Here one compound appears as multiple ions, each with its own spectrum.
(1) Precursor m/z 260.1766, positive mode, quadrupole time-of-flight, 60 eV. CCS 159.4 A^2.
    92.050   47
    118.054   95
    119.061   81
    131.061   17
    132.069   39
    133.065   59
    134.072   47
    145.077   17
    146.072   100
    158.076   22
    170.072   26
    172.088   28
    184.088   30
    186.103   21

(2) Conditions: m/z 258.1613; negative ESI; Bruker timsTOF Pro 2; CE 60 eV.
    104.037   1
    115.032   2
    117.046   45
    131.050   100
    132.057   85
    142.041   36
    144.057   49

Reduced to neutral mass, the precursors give 259.1693 from 260.1766 as [M+H]+, 259.1686 from 258.1613 as [M-H]-.
{"formula": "C15H21N3O", "fragments": "from the [M-H]- precursor, 144.057 C8H6N3-; 142.041 C8H4N3-; 132.057 C7H6N3-; 117.046 C7H5N2-", "smiles": "CCC1(CO)CCCN(c2nc3ccccc3[nH]2)C1"}
